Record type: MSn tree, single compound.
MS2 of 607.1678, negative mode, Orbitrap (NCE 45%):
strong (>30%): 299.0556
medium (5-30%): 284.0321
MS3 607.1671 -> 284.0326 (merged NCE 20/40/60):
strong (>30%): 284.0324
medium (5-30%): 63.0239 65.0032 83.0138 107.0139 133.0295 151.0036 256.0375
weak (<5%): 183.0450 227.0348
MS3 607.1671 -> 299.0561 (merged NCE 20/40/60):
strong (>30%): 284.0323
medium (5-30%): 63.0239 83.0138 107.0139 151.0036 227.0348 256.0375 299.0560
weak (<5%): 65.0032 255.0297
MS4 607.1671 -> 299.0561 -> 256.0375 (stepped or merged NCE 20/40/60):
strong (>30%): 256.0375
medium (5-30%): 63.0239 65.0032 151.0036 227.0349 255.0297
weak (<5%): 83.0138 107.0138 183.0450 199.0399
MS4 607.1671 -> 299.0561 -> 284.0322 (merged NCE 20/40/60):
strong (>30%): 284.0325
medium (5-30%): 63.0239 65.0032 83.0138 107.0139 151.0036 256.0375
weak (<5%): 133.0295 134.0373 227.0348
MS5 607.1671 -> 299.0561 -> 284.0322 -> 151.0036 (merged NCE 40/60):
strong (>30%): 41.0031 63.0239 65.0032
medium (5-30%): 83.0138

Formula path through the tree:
C28H31O15- -(C13H23O9)-> C15H8O6-
C28H31O15- -(C12H20O9)-> C16H11O6- -(C2H3O)-> C14H8O5-
C28H31O15- -(C12H20O9)-> C16H11O6- -(CH3)-> C15H8O6-
{"adduct": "[M-H]-", "formula": "C28H32O15", "np_class": "Shikimates and Phenylpropanoids / Flavonoids", "smiles": "COc1ccc(-c2cc(=O)c3c(O)cc(OC4OC(CO)C(O)C(O)C4OC4OC(C)C(O)C(O)C4O)cc3o2)cc1O", "name": "Neodiosmin", "main_family": "Rutaceae"}
